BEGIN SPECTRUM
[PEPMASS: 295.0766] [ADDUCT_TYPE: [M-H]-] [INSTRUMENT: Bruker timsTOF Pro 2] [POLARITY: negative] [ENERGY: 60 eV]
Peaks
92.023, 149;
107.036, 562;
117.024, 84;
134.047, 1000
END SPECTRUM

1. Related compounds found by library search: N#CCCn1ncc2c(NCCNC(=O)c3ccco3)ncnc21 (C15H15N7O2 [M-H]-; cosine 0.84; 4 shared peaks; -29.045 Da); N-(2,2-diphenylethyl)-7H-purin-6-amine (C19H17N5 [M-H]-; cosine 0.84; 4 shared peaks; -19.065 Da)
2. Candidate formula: C14H12N6S
3. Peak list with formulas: 134.047 C5H4N5-
4. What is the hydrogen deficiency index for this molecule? 12
5. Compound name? N-[2-(1,3-benzothiazol-2-yl)ethyl]-7H-purin-6-amine
6. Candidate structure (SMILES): c1ccc2sc(CCNc3ncnc4nc[nH]c34)nc2c1
